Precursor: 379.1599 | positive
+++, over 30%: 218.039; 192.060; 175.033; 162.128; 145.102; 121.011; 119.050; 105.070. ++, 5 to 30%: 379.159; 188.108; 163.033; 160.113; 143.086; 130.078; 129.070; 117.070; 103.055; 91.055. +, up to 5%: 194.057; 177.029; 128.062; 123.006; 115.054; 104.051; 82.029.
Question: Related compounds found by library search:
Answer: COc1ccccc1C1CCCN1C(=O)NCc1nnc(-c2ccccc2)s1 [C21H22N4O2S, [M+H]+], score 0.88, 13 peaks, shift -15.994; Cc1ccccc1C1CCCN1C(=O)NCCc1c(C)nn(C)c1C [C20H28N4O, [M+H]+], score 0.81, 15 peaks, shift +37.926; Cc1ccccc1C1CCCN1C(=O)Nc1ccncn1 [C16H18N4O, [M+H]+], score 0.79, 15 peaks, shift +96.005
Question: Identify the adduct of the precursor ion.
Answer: [M+H]+
Question: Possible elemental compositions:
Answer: C18H20F6N2 (-1.2 ppm), C21H22N4OS (+3.2 ppm), C13H26N6O3S2 (+4.9 ppm), C9H22F3N8O3P (+5.7 ppm), C16H27ClN2O6 (-8.3 ppm); 103 CHNOPSFCl formulas within 10 ppm
Question: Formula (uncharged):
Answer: C21H22N4OS
Question: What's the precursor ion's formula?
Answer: C21H23N4OS+
Question: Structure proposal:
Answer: c1ccc(-c2nnc(CNC(=O)N3CCCC3c3cccc(C)c3)s2)cc1
Question: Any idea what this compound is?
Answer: 2-(3-methylphenyl)-N-[(5-phenyl-1,3,4-thiadiazol-2-yl)methyl]pyrrolidine-1-carboxamide
Question: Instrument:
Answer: Bruker timsTOF Pro 2
Question: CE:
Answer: stepped 20/40/60 eV
Question: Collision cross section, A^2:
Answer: 195.2
